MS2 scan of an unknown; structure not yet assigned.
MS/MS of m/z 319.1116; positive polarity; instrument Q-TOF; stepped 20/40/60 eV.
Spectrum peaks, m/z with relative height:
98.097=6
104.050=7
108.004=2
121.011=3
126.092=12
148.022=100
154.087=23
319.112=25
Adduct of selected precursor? [M+H]+
Proposed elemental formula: C16H18N2O3S
Compound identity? (1,3-benzothiazol-2-yl)methyl 2-(2-oxoazepan-1-yl)acetate
Connectivity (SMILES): O=C(CN1CCCCCC1=O)OCc1nc2ccccc2s1
